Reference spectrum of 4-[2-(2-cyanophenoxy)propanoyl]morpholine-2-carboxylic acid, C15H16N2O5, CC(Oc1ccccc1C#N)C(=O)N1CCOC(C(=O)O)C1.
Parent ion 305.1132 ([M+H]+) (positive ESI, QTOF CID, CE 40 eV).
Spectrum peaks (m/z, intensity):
[86.0608,430]
[91.0553,137]
[112.0766,193]
[119.0499,138]
[120.0453,214]
[141.0789,86]
[146.0608,999]
[158.0821,212]
